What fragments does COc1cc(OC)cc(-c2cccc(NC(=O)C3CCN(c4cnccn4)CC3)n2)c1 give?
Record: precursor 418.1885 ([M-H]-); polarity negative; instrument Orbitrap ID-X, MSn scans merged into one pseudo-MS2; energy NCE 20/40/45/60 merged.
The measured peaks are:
(229.0981,100.0),(214.0747,39.2),(213.0669,26.1),(418.1890,20.9),(94.0410,17.2),(171.0564,14.1),(184.0642,13.5),(350.1369,12.9),(241.0618,8.5),(184.0166,7.6),(146.0248,7.4),(44.9978,5.6),(91.0302,5.2),(185.0719,3.7),(198.0435,3.7)
